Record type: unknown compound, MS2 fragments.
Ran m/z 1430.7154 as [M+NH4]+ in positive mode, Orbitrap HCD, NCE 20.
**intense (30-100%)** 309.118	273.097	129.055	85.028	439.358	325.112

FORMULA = C66H108O32
SMILES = OC1C(COC2OC(CO)C(OC3OC(C)C(OC4OC(CO)C(O)C(O)C4O)C(O)C3O)C(O)C2O)OC(OC(=O)C23CCC(C)(C)CC2C2=CCC4C5(C)CCC(OC6OC(CO)C(O)C(OC7OC(CO)C(O)C(O)C7O)C6O)C(C)(C)C5CCC4(C)C2(C)CC3)C(O)C1O
